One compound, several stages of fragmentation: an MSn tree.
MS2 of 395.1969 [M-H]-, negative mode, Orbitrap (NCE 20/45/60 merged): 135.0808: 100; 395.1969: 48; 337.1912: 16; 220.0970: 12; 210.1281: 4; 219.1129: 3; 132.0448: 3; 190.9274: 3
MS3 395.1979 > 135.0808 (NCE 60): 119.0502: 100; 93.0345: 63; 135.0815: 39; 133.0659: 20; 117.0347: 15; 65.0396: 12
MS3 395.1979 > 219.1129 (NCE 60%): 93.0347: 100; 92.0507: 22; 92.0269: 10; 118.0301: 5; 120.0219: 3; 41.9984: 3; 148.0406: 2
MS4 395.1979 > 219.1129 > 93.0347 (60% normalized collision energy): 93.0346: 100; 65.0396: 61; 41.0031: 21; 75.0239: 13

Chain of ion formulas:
C23H27N2O4- -(C14H16N2O3)-> C9H11O-
C23H27N2O4- -(C11H12O2)-> C12H15N2O2- -(C6H10N2O)-> C6H5O-
{"formula": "C23H28N2O4", "smiles": "CC(C)c1ccccc1OCC(=O)Nc1ccc(C(=O)NCC2CCCO2)cc1", "name": "4-{[(2-isopropylphenoxy)acetyl]amino}-N-(tetrahydro-2-furanylmethyl)benzamide"}
